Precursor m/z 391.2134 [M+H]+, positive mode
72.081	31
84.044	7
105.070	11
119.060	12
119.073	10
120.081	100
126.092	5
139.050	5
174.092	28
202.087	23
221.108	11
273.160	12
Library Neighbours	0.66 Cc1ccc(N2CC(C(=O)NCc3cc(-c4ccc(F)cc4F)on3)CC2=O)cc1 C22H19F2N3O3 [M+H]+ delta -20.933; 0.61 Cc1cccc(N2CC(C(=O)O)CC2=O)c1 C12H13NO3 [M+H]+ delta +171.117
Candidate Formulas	C23H26N4O2 (+1.4 ppm), C19H31FO7 (+1.9 ppm), C13H32F2N6OS2 (+3.6 ppm); 76 CHNOPSFCl formulas within 10 ppm
Formula	C23H26N4O2
Fragments	273.160 C16H21N2O2+; 221.108 C15H13N2+; 202.087 C12H12NO2+; 174.092 C11H12NO+; 120.081 C8H10N+; 119.060 C7H7N2+; 105.070 C8H9+; 72.081 C4H10N+
Name	N-({4-[(1H-1,3-benzodiazol-1-yl)methyl]phenyl}methyl)-5-oxo-1-(propan-2-yl)pyrrolidine-3-carboxamide
Smiles	CC(C)N1CC(C(=O)NCc2ccc(Cn3cnc4ccccc43)cc2)CC1=O
Instrument	Bruker timsTOF Pro 2
Collision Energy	40 eV
Ccs	190.2
